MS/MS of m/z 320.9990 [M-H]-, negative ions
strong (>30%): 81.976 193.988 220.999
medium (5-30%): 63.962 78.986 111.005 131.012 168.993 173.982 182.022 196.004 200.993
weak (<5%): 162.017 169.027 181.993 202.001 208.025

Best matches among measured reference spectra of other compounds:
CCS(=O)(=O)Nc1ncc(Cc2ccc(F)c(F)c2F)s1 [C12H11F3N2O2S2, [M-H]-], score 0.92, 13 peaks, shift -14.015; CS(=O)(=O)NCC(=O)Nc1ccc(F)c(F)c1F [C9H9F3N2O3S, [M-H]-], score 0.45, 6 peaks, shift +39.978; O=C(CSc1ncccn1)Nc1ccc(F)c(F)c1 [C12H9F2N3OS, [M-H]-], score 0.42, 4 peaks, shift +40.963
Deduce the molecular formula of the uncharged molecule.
C11H9F3N2O2S2
Formula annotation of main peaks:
220.999 C10H3F2N2S-; 200.993 C10H2FN2S-; 111.005 C6HF2-; 81.976 C3NS-; 63.962 O2S-
Assign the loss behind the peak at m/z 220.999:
CH5FO2S
Which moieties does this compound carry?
sulfonamide, benzene ring, thiazole, aryl fluoride
Report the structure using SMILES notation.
CS(=O)(=O)Nc1ncc(Cc2ccc(F)c(F)c2F)s1
Instrument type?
Bruker timsTOF Pro 2
Collision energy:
60 eV
Collision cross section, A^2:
167.9
